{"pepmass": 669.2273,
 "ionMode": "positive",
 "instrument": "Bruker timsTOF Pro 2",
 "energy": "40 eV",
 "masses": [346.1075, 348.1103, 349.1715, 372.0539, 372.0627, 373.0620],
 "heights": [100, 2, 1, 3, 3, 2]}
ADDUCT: [2M+Na]+
FORMULA: C17H14FN5O
PRECURSOR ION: C34H28F2N10NaO2+
RDBE: 13
